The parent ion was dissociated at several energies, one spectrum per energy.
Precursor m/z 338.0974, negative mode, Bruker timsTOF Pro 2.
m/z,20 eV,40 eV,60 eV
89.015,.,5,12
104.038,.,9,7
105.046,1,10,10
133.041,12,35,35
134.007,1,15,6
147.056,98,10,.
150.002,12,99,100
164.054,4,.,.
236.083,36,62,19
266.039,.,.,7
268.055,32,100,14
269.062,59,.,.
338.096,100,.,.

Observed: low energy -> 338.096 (C18H16N3O2S-) base peak; high energy -> 150.002 (C7H4NOS-) base peak.
- What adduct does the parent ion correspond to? [M-H]-
- Molecular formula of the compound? C18H17N3O2S
- Give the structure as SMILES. C=CCSc1ccccc1NC(=O)Cn1ccc(C)c(C#N)c1=O
- Name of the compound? 2-(3-cyano-4-methyl-2-oxo-1,2-dihydropyridin-1-yl)-N-[2-(prop-2-en-1-ylsulfanyl)phenyl]acetamide
